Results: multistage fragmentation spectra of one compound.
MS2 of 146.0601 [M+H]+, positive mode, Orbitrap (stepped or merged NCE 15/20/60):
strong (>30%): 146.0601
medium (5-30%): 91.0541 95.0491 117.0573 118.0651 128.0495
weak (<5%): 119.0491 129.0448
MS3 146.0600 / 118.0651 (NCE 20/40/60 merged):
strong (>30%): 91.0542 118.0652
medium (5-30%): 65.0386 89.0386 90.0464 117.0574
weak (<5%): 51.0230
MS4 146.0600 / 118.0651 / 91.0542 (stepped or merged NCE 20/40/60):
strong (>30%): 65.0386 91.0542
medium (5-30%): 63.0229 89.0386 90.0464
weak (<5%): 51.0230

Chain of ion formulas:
C9H8NO+, minus CO gives C8H8N+, minus CHN gives C7H7+
Which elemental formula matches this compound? C9H7NO. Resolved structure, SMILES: c12ncccc1cccc2O. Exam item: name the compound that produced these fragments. 8-HYDROXYQUINOLINE.
